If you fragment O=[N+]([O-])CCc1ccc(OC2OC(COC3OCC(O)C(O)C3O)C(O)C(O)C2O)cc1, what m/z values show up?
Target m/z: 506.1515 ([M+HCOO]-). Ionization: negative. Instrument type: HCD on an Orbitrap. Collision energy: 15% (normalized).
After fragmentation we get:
tall [30-100%]: 293.0865 [C11H17O9-]. medium [5-30%]: 89.0243 [C3H5O3-], 125.0243 [C6H5O3-], 149.0455 [C5H9O5-], 413.1437 [C19H25O10-], 460.1445 [C19H26NO12-]. short [0-5%]: 45.9932 [NO2-], 71.0137 [C3H3O2-], 131.0349 [C5H7O4-], 166.0508 [C8H8NO3-], 191.0557 [C7H11O6-], 506.1504.
